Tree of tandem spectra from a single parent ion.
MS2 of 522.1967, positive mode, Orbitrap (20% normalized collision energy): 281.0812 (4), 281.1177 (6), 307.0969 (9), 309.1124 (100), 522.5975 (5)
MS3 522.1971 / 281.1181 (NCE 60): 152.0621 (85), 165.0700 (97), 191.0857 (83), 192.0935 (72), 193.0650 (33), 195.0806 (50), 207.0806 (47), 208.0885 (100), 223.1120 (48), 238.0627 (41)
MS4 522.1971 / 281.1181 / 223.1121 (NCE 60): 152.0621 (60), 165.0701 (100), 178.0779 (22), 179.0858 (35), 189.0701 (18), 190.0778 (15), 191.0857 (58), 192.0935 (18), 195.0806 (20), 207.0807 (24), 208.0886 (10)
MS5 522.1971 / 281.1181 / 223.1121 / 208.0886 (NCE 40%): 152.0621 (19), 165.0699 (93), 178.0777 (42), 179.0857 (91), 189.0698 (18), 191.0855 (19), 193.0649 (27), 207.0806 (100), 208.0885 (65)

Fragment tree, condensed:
C25H32NO11+, minus C7H15NO8 gives C18H17O3+, minus C2H2O2 gives C16H15O+, minus CH3 gives C15H12O+
Adduct	[M+NH4]+
Formula	C25H28O11
Smiles	COc1cc(C(O)CCOC2OC(CO)C(O)C(O)C2O)cc2cc(-c3ccc4c(c3)OCO4)oc12
